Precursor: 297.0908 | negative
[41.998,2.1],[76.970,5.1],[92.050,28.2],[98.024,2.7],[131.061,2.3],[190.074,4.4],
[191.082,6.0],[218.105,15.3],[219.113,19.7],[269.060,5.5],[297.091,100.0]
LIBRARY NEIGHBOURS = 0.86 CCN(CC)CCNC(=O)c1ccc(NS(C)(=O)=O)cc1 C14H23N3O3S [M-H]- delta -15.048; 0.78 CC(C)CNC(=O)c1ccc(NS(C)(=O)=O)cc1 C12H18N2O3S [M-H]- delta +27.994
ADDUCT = [M-H]-
NEUTRAL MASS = 298.0987
CANDIDATE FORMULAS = C13H18N2O4S (-2.2 ppm), C13H24ClFS2 (-3.8 ppm), C17H10N6 (+4.6 ppm); 21 CHNOPSFCl formulas within 5 ppm
FORMULA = C13H18N2O4S
FRAGMENTS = 269.060 C11H13N2O4S-; 219.113 C12H15N2O2-; 218.105 C12H14N2O2-; 191.082 C10H11N2O2-; 190.074 C10H10N2O2-; 92.050 C6H6N-; 76.970 CHO2S-
GROUPS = amide, alcohol, aniline nitrogen, sulfonamide, benzene ring
SMILES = CS(=O)(=O)Nc1ccc(C(=O)NCC2(O)CCC2)cc1
INSTRUMENT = Orbitrap ID-X
COLLISION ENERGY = stepped or merged NCE 20/45/60
